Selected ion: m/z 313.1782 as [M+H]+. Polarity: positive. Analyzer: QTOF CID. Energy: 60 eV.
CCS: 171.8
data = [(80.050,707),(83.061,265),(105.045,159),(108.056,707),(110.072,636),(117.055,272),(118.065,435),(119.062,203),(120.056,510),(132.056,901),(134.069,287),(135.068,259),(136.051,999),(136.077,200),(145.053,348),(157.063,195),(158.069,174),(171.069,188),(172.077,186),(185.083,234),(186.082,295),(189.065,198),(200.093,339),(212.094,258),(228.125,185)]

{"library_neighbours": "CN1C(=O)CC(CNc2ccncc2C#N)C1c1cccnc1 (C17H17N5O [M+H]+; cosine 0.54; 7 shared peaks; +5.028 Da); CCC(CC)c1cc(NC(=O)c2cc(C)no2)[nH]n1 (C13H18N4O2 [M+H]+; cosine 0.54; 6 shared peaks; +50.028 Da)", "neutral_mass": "312.1699", "formula": "C16H20N6O", "fragments": "136.051 C6H6N3O+, 132.056 C7H6N3+, 80.050 C5H6N+", "rdbe": "10", "smiles": "Cn1cc(-c2nn(C)cc2NC(=O)CCCn2cccc2)cn1"}
